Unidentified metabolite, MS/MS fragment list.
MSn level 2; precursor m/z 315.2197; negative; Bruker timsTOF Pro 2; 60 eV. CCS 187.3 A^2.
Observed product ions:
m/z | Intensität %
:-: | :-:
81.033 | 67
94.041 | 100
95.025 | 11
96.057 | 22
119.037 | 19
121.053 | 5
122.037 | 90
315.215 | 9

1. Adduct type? [M-H]-
2. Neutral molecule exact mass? 316.2263
3. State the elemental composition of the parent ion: C18H27N4O-
4. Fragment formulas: 122.037 C5H4N3O-; 94.041 C4H4N3-; 81.033 C5H5O-
5. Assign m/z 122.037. C5H4N3O-
6. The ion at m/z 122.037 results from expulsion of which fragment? C13H23N
7. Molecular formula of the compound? C18H28N4O
8. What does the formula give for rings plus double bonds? 7
9. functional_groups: amide
10. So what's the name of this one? N-[1-(adamantan-1-yl)propyl]-3-(4H-1,2,4-triazol-3-yl)propanamide
11. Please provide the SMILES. CCC(NC(=O)CCc1nnc[nH]1)C12CC3CC(CC(C3)C1)C2
